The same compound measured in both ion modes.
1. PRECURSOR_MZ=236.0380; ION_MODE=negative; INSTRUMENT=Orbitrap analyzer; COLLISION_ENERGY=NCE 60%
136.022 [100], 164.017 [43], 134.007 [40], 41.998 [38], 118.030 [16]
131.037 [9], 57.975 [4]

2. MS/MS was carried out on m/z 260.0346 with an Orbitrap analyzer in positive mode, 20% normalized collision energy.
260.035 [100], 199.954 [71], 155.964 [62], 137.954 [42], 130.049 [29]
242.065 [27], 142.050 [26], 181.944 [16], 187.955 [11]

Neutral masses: 237.0453 from 236.0380 as [M-H]-, 237.0454 from 260.0346 as [M+Na]+.
Deduce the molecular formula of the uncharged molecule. C11H11NO3S
Exercise: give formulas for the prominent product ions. from the [M+Na]+ precursor, 155.964 C7HNaOS+
What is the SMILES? O=C(O)CCN1C(=O)CSc2ccccc21
